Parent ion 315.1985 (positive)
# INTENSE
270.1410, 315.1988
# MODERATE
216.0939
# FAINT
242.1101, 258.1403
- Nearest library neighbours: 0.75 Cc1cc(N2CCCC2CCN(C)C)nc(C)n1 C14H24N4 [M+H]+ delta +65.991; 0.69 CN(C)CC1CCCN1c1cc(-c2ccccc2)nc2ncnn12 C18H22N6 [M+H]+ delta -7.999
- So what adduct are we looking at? [M+H]+
- Formula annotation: C18H23FN4
- Which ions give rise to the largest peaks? 270.1410 C16H17FN3+, 216.0939 C12H11FN3+
- Which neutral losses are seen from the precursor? C2H7N (dimethylamine or ethylamine) to 270.1410
- Report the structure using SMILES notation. CCNC1CCN(c2nnc(-c3cccc(F)c3)cc2C)CC1
- MS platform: Bruker timsTOF Pro 2
- CE: 20 eV
- CCS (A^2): 177.9
